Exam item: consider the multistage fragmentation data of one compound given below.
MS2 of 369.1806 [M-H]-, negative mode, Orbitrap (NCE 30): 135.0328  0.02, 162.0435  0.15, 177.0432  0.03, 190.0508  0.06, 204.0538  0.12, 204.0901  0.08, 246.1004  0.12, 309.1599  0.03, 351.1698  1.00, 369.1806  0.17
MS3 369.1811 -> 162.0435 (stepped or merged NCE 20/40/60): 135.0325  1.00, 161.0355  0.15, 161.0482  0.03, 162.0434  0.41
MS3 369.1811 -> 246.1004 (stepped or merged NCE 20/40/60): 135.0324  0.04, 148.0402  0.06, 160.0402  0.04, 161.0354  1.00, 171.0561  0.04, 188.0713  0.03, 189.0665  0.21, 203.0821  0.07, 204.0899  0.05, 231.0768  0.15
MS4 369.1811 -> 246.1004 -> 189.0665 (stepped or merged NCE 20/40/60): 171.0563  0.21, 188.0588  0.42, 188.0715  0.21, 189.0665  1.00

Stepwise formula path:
C21H25N2O4- -(C13H19O2)-> C8H6N2O2-
C21H25N2O4- -(C8H11O)-> C13H14N2O3- -(C3H5O)-> C10H9N2O2-
Formula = C21H26N2O4
Smiles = Cc1ccccc1CC(C)(C)NCC(O)c1ccc(O)c2c1OCC(=O)N2
